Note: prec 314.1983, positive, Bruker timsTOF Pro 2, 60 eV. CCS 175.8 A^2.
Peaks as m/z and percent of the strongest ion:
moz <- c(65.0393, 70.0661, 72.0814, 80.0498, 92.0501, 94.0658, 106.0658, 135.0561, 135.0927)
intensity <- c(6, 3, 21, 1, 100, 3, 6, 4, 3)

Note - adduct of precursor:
[M+H]+
Molecular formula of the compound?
C17H23N5O
Can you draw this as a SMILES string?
CN(C)CCN(Cc1cccnc1)C(=O)NCc1cccnc1
